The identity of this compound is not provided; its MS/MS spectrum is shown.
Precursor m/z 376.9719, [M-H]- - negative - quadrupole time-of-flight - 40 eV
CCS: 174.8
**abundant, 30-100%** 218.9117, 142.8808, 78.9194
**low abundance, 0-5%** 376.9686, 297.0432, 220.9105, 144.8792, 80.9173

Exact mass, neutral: 377.9786. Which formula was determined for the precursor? C14H10BrN4O2S-. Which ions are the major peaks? 297.0432 C14H9N4O2S-; 218.9117 C6H4BrO2S-; 78.9194 Br-. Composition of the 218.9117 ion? C6H4BrO2S-. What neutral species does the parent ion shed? BrH (hydrogen bromide) to 297.0432. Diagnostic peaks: 78.9194 = bromide. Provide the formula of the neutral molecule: C14H11BrN4O2S. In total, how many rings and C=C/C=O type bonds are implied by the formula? 11. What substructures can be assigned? aniline nitrogen; sulfonamide; benzene ring; pyridine; pyrazole; aryl bromide. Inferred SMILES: O=S(=O)(Nc1cc(-c2ccncc2)n[nH]1)c1ccccc1Br.
